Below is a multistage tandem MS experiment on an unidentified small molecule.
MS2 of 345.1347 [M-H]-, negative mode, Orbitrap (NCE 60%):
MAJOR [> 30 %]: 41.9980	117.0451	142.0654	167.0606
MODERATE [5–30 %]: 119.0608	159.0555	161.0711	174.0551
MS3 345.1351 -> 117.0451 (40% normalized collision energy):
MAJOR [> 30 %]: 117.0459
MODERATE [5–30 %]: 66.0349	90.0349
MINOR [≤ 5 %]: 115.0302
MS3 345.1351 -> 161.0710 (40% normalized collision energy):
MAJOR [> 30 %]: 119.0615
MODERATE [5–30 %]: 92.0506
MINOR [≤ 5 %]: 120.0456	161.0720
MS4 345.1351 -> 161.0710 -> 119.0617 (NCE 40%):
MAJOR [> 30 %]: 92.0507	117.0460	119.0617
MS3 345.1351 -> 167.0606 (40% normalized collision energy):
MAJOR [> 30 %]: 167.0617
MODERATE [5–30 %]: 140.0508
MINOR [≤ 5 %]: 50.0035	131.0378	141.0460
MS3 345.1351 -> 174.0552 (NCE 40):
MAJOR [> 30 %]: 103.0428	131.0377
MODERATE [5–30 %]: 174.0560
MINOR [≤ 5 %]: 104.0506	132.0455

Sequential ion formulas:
C20H17N4O2- -(C13H12N2O2)-> C7H5N2-
C20H17N4O2- -(C11H8N2O)-> C9H9N2O- -(C2H2O)-> C7H7N2-
C20H17N4O2- -(C9H10N2O2)-> C11H7N2-
{"formula": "C20H18N4O2", "smiles": "CC(=O)Nc1ccc(C=NNC(=O)c2cc3ccccc3nc2C)cc1"}
